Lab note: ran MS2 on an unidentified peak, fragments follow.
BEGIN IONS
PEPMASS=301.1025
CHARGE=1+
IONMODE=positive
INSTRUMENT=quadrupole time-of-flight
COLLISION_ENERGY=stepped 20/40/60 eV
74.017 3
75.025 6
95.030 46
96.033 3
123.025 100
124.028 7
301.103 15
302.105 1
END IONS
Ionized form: [M+H]+. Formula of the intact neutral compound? C13H17FN2O3S. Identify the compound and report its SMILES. CCNS(=O)(=O)C1CCN(C(=O)c2ccc(F)cc2)C1.
